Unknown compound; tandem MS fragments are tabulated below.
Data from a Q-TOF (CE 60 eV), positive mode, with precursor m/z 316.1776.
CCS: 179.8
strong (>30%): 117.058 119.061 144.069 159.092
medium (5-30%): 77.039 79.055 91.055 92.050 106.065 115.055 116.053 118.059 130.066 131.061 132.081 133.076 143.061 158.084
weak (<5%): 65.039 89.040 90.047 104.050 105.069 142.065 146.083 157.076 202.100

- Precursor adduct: [M+H]+
- What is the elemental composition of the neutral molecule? C16H21N5O2
- Groups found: lactam, urea, benzene ring, pyrazole
- Structure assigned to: 3-ethyl-N-[2-(1-methyl-1H-indazol-3-yl)ethyl]-4-oxoimidazolidine-1-carboxamide
- Candidate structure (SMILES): CCN1CN(C(=O)NCCc2nn(C)c3ccccc23)CC1=O
